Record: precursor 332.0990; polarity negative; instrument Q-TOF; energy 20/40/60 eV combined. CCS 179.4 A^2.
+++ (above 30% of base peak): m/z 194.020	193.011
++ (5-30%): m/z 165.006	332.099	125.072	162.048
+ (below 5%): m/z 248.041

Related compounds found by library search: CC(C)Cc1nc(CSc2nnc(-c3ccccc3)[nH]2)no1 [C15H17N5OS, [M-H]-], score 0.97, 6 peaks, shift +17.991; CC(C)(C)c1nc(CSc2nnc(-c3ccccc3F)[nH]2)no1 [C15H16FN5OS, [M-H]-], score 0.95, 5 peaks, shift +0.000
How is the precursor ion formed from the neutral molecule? [M-H]-
Monoisotopic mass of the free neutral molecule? 333.1060
Provide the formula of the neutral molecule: C15H16FN5OS
Unsaturation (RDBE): 10
Proposed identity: 3-({[5-(2-fluorophenyl)-4H-1,2,4-triazol-3-yl]sulfanyl}methyl)-5-(2-methylpropyl)-1,2,4-oxadiazole
Canonical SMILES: C(Sc1nnc(-c2ccccc2F)[nH]1)c1noc(CC(C)C)n1
